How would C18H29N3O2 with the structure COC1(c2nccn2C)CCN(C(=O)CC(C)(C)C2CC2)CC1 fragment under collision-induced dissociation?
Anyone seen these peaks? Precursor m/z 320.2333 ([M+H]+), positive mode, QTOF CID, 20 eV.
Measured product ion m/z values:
strong (>30%): 164.119 [C9H14N3+] 288.208 [C17H26N3O+] 320.234 [C18H30N3O2+]
weak (<5%): 135.092 [C8H11N2+] 222.125 [C11H16N3O2+]
